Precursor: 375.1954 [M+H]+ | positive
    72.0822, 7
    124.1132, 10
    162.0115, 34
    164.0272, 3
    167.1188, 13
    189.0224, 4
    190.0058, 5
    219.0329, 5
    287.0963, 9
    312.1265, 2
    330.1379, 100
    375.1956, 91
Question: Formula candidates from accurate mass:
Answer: C13H26F4N6S (+1.5 ppm), C20H27ClN4O (+2.1 ppm), C15H33ClFN2O3P (-5.4 ppm), C21H22N6O (+7.0 ppm); 74 CHNOPSFCl formulas within 10 ppm
Question: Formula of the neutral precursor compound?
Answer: C20H27ClN4O
Question: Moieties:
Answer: amide; tertiary amine; benzene ring; pyridine; piperidine; aryl chloride
Question: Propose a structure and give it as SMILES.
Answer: CN(C)CCN1CCC(CNC(=O)c2ccc3ccc(Cl)cc3n2)CC1
Question: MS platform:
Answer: Bruker timsTOF Pro 2
Question: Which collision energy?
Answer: 20/40/60 eV combined
Question: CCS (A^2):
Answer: 195.6
